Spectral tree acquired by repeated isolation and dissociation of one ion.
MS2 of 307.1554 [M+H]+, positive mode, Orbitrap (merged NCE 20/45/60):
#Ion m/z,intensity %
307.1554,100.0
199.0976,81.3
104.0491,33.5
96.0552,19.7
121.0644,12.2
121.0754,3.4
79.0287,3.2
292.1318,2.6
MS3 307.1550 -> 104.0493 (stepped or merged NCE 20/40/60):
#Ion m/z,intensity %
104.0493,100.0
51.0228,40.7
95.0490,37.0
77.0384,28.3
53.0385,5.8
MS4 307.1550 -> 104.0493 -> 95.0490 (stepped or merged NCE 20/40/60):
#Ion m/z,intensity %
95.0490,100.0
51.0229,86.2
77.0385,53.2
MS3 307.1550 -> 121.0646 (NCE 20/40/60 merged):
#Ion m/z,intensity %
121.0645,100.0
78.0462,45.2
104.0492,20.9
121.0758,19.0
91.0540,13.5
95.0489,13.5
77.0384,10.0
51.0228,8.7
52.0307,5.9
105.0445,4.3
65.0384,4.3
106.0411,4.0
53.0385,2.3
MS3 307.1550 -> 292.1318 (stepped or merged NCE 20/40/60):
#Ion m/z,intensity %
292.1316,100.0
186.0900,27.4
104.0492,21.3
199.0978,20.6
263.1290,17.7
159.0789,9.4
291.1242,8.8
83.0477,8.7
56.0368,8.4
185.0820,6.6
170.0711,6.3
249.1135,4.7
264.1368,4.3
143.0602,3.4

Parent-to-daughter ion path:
C18H19N4O+ -(C10H10N4)-> C8H9O+
C18H19N4O+ -(CH3)-> C17H16N4O+
Proposed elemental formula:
C18H18N4O
Suggested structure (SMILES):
COc1ccc(Cc2c(N)nc(-c3ccccc3)nc2N)cc1
